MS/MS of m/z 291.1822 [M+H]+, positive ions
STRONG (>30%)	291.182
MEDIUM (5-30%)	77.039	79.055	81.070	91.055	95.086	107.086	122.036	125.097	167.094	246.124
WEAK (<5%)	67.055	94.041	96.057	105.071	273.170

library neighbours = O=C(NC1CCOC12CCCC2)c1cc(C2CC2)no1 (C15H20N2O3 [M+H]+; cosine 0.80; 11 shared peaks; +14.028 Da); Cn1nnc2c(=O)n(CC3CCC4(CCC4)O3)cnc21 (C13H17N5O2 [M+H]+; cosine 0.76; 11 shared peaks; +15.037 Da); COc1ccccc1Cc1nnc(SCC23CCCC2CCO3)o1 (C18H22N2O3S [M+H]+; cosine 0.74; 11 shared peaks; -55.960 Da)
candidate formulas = C8H22N10S (-0.1 ppm), C15H22N4O2 (+2.2 ppm), C14H27ClN2O2 (-4.1 ppm); 11 CHNOPSFCl formulas within 10 ppm
formula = C15H22N4O2
fragments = 246.124 C13H16N3O2+, 167.094 C7H11N4O+, 125.097 C8H13O+, 122.036 C5H4N3O+, 107.086 C8H11+, 95.086 C7H11+, 81.070 C6H9+, 79.055 C6H7+
groups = amide
smiles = C12CCCC(Nc3ccc(C(=O)NCC)nn3)C1CCO2
instrument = Bruker timsTOF Pro 2
collision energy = stepped 20/40/60 eV
ccs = 175.2
